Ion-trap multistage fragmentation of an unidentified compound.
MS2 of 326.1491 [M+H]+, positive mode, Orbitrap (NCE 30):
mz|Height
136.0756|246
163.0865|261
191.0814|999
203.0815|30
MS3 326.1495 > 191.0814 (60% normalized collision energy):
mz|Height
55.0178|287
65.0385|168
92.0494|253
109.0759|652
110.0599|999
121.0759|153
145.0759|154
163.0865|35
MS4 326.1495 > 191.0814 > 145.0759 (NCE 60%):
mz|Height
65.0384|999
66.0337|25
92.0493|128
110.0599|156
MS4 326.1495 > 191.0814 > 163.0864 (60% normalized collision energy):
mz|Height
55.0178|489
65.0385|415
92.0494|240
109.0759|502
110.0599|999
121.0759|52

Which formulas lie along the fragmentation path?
C18H20N3O3+ -(C8H9NO)-> C10H11N2O2+ -(CH2O2)-> C9H9N2+
C18H20N3O3+ -(C8H9NO)-> C10H11N2O2+ -(CO)-> C9H11N2O+
What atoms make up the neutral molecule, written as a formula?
C18H19N3O3
Putative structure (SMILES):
c1cc(OC)ccc1N1CC(C(=O)Nc2cc(C)ccn2)CC1=O
